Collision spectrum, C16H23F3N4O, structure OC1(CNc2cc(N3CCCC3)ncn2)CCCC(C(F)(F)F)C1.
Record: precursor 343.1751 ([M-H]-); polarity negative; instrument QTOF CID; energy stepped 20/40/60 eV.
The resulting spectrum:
minor [<5%]: 187.085; 283.169
intermediate [5-30%]: 145.047; 163.098; 163.101; 303.161
dominant [>30%]: 305.160; 323.169; 343.174
CCS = 184.7
